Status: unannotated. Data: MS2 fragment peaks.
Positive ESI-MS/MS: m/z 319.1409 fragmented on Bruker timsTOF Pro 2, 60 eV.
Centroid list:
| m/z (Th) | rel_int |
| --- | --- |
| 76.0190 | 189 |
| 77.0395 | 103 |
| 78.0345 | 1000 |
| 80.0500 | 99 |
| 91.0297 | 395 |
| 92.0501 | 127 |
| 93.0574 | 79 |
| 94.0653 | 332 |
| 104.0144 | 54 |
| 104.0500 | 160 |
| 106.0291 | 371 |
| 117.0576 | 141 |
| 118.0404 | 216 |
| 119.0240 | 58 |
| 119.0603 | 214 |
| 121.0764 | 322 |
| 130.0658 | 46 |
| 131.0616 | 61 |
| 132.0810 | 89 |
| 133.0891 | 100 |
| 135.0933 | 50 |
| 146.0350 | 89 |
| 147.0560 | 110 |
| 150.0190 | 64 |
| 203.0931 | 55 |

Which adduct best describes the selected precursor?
[M+H]+
Neutral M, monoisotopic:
318.1328
Precursor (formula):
C15H19N4O4+
Which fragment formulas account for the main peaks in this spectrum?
147.0560 C8H7N2O+, 121.0764 C7H9N2+, 119.0603 C7H7N2+, 106.0291 C6H4NO+, 92.0501 C6H6N+, 91.0297 C5H3N2+, 78.0345 C5H4N+, 76.0190 C5H2N+
The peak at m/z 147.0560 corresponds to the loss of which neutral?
C7H12N2O3
Q: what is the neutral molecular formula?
C15H18N4O4
Identify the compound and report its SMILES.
CC(NC(=O)c1ccnc(C(=O)O)c1)c1nc(C(C)(C)C)no1
